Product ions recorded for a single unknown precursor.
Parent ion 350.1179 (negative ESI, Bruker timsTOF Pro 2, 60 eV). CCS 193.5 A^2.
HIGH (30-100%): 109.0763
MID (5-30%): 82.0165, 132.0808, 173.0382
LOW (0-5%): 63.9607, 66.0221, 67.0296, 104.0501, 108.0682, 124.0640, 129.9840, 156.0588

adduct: [M-H]-
formula: C16H21N3O4S
smiles: CC(Cc1ccc(NS(=O)(=O)c2cn(C(C)C)cn2)cc1)C(=O)O
